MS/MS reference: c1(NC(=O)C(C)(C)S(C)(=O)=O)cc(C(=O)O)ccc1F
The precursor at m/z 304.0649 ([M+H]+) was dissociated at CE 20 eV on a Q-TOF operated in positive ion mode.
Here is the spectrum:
- above 30% of base peak: 138.036 [C7H5FNO+]
- 5-30%: 121.033 [C4H9O2S+] 149.027 [C5H9O3S+] 196.078 [C10H11FNO2+] 206.063 207.070 224.073 [C11H11FNO3+] 286.055 [C12H13FNO4S+] 304.065 [C12H15FNO5S+]
- below 5%: 110.041 [C6H5FN+]
Ion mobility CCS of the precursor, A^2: 167.9
